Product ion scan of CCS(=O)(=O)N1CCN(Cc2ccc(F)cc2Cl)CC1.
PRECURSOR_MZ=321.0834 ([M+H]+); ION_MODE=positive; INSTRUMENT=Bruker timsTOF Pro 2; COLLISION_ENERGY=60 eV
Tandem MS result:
83.0289,5
107.0295,20
108.0372,13
116.9906,6
143.0064,100
CCS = 167.8
